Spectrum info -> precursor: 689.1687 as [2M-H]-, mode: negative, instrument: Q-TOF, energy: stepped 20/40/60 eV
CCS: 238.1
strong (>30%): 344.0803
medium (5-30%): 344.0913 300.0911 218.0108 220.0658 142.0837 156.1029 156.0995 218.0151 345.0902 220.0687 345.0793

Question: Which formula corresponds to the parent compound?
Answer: C14H19NO7S
Question: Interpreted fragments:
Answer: 220.0658 C8H14NO4S-
Question: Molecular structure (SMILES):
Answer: COC(=O)c1cc(S(=O)(=O)N2CCC(CC(=O)O)CC2)oc1C
